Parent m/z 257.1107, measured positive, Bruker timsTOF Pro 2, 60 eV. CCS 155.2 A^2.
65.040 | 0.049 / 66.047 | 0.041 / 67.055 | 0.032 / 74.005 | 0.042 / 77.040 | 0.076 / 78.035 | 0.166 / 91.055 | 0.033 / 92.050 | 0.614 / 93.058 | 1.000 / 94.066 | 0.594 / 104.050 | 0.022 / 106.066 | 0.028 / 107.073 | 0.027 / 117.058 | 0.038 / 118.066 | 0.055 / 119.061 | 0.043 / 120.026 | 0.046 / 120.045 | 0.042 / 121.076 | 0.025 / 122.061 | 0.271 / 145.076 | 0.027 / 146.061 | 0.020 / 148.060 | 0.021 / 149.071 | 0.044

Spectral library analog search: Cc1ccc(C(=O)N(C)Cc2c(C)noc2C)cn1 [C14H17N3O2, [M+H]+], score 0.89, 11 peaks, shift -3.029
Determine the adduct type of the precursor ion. [M+H]+
Empirical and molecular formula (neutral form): C12H14F2N2O2
Top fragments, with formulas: 122.061 C7H8NO+; 94.066 C6H8N+; 93.058 C6H7N+
Report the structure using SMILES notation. Cc1ccc(C(=O)N2CCOCC(F)(F)C2)cn1
